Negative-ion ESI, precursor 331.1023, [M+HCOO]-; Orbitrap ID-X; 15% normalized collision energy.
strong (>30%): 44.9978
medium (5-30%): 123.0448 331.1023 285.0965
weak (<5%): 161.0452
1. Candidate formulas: C10H10N10O (+0.7 ppm), C7H19FN6OS2 (-1.7 ppm), C14H17ClF2N2 (-2.6 ppm), C13H18O7 (-4.0 ppm); 18 CHNOPSFCl formulas within 5 ppm
2. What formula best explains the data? C13H18O7
3. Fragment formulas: 285.0965 C13H17O7-, 123.0448 C7H7O2-, 44.9978 CHO2-
4. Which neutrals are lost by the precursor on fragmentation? CH2O2 (formic acid from the adduct) to 285.0965
5. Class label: Carbohydrates and carbohydrate conjugates
6. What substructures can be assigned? alcohol; glycoside; benzene ring
7. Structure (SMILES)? OCc1ccc(OC2OC(CO)C(O)C(O)C2O)cc1
8. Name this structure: Gastrodin
9. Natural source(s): Gastrodia elata, Gymnadenia conopsea, Anoectochilus formosanus, Anoectochilus koshunensis
